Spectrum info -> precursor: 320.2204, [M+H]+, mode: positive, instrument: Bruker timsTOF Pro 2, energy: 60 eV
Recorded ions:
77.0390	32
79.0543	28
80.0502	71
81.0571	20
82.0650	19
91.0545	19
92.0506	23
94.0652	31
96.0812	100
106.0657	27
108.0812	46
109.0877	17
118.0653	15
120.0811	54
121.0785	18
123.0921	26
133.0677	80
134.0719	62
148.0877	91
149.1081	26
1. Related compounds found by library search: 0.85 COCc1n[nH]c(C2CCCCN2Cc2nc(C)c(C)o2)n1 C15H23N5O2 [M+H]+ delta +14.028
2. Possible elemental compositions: C12H26FN7O2 (-0.2 ppm), C17H28F3NO (+2.6 ppm), C15H25N7O (+3.3 ppm), C19H29NO3 (-5.1 ppm); 14 CHNOPSFCl formulas within 10 ppm
3. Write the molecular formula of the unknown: C15H25N7O
4. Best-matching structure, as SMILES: n1(C(C)C)ncnc1CN1CCCCC1c1nc(COC)n[nH]1
5. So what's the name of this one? 2-[3-(methoxymethyl)-1H-1,2,4-triazol-5-yl]-1-{[1-(propan-2-yl)-1H-1,2,4-triazol-5-yl]methyl}piperidine
